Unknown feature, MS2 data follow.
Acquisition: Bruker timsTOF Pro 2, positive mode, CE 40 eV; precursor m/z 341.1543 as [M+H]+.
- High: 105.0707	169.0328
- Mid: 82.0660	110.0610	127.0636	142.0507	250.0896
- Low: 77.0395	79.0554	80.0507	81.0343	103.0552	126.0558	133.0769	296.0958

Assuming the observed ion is [M+H]+, M is 341.1543 - 1.0073 = 340.1470 Da.
For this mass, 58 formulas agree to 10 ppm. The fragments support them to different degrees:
C15H22FN4O2P +1.7 ppm, 100%
C14H18F2N6O2 +3.2 ppm, 100%
C16H24N2O4S +4.0 ppm, 100%
C10H25N6O3PS +7.0 ppm, 96%
Coverage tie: C16H24N2O4S and C14H18F2N6O2. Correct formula C16H24N2O4S, mass error +4.0 ppm, RDBE 6.
Assign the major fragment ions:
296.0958 C14H18NO4S+, loss of dimethylamine or ethylamine (C2H7N)
250.0896 C13H16NO2S+, loss of C3H9NO2
169.0328 C8H9O2S+, loss of C8H16N2O2
127.0636 C6H9NO2+, loss of C10H16NO2S
110.0610 C6H8NO+, loss of C10H17NO3S
105.0707 C8H9+, loss of C8H16N2O4S
82.0660 C5H8N+, loss of C11H17NO4S
Everything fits Cc1ccc(S(=O)(=O)N2CC(C(=O)O)CC(N(C)C)C2)cc1C, a C16H24N2O4S molecule.
